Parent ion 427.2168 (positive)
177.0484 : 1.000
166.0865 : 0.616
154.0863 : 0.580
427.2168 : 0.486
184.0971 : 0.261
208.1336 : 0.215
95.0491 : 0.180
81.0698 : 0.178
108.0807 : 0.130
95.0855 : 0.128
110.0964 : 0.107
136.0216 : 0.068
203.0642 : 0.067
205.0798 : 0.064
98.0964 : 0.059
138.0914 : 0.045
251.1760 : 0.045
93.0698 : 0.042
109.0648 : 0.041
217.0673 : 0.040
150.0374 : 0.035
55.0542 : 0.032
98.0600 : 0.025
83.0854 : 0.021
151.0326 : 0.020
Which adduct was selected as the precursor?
[M+H]+
Which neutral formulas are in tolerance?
C23H30N4O2S (+1.4 ppm), C15H26N10O5 (+1.8 ppm), C21H35N2O3PS (-2.5 ppm), C28H27FN2O (-2.9 ppm), C20H29ClF2N6 (-3.5 ppm); 58 CHNOPSFCl formulas within 5 ppm
Which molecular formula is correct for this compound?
C23H30N4O2S
Precursor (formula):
C23H31N4O2S+
MS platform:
Orbitrap ID-X
Which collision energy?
stepped or merged NCE 20/60
